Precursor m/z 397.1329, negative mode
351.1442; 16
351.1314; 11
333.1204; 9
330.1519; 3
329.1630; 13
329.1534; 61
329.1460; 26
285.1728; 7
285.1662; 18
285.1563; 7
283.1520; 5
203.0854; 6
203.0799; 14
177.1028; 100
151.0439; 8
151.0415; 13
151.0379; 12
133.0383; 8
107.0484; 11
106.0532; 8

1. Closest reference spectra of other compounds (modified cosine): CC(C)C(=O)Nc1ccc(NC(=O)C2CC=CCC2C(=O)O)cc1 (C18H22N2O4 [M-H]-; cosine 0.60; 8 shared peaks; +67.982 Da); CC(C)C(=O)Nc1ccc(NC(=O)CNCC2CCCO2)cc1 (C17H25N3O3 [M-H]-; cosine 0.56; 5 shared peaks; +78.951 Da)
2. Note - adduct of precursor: [M-H]-
3. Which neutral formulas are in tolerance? C19H24ClFN2O4 (-1.7 ppm), C23H18N4O3 (+5.7 ppm), C14H28FN4O2PS2 (+6.6 ppm); 150 CHNOPSFCl formulas within 10 ppm
4. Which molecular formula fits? C19H24ClFN2O4
5. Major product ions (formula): 351.1314 C18H21ClFN2O2-, 329.1534 C18H21N2O4-, 329.1460 C16H23ClFN2O2-
6. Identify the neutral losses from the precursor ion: CH2O2 (formic acid (or H2O + CO)) to 351.1314
7. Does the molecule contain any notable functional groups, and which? ester; lactam; methoxy; secondary amine; benzene ring; aryl fluoride; aryl chloride
8. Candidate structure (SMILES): COC(=O)CCN1CCCC(NC2CCOC2c2ccc(Cl)c(F)c2)C1=O
9. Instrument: Bruker timsTOF Pro 2
10. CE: stepped 20/40/60 eV
11. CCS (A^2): 203.3
